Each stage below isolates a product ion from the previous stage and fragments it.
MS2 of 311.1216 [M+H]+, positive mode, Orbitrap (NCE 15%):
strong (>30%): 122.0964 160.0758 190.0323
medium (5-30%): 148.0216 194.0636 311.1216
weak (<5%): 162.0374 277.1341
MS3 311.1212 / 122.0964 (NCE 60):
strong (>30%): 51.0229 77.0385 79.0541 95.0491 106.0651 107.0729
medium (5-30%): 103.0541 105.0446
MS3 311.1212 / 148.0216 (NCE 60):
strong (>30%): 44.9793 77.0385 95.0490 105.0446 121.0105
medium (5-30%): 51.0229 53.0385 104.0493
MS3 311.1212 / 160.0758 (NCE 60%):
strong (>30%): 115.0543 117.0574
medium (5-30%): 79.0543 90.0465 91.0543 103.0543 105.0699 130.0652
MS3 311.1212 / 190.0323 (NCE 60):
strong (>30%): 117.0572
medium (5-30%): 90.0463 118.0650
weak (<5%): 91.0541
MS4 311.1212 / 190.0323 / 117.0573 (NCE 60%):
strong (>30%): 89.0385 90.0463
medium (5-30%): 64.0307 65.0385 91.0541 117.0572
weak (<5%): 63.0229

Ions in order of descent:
C18H19N2OS+, minus C10H7NOS gives C8H12N+
C18H19N2OS+, minus C10H13NO gives C8H6NS+
C18H19N2OS+, minus C8H9NS gives C10H10NO+
C18H19N2OS+, minus C8H11N gives C10H8NOS+, minus C2HOS gives C8H7N+
Formula	C18H18N2OS
Smiles	Cc1cc(C)cc(NC(=O)CSc2c[nH]c3ccccc23)c1
